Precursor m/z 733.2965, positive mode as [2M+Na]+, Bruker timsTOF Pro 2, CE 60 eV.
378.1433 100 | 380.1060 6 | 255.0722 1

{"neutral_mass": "355.1532", "formula": "C19H21N3O4", "fragments": "378.1433 C19H21N3NaO4+"}
